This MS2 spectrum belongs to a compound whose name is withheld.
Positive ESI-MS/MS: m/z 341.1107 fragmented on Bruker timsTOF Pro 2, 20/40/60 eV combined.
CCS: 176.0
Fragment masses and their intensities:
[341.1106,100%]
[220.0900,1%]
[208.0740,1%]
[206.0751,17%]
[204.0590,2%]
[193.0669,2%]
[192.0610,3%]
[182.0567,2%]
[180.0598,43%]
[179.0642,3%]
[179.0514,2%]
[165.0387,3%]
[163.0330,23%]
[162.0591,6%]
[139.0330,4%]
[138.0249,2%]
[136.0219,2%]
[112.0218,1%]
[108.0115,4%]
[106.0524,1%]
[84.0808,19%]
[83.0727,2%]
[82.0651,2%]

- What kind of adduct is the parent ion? [M+H]+
- State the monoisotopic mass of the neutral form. 340.1028
- Precursor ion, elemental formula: C14H21N4O2S2+
- For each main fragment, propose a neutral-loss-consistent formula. 206.0751 C10H12N3S+; 180.0598 C8H10N3S+; 163.0330 C8H7N2S+; 162.0591 C6H12NO2S+; 84.0808 C5H10N+
- Single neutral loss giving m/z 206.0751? C4H9NO2S
- Key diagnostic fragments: 84.0808 = tetrahydropyridinium (piperidine type)
- Formula: C14H20N4O2S2
- Compound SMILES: Cc1nc(NC2CCN(S(C)(=O)=O)CC2)c2c(C)csc2n1
